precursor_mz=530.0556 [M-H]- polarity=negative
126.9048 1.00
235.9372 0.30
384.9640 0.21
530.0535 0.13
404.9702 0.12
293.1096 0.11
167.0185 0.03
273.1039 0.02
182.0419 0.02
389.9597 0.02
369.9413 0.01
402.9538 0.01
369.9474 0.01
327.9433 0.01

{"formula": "C21H21F3IN3O2", "fragments": "235.9372 C6H4FIN-; 167.0185 C8H3F2NO-; 126.9048 I-", "class": "Benzene and substituted derivatives / Benzoic acids and derivatives", "groups": "amide, alcohol, secondary amine, aniline nitrogen, benzene ring, piperidine, aryl fluoride", "smiles": "Ic1ccc(Nc2c(C(=O)N3CC(O)(C4CCCCN4)C3)ccc(F)c2F)c(F)c1", "name": "Cobimetinib", "instrument": "Orbitrap ID-X, MSn scans merged into one pseudo-MS2", "collision_energy": "merged NCE 20/30/40/60"}
